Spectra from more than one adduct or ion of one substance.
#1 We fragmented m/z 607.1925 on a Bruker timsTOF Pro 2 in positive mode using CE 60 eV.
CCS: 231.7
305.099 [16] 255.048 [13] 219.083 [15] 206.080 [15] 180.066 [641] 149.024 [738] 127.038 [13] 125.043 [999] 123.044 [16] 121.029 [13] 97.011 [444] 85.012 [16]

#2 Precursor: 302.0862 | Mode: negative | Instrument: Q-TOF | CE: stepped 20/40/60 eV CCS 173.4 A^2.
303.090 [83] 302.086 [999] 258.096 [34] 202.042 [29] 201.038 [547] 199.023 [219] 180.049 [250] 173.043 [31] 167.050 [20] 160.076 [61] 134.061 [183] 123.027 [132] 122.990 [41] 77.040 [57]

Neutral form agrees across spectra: 303.0926 from 607.1925 as [2M+H]+, 303.0935 from 302.0862 as [M-H]-.
1. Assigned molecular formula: C16H17NO3S
2. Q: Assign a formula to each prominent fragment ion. from the [M-H]- precursor, 180.049 C9H10NOS-, 160.076 C10H10NO-, 134.061 C8H8NO-, 123.027 C7H7S-, 77.040 C6H5-
3. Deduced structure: CC(Cc1ccsc1)N(C)C(=O)c1cccc(C(=O)O)c1
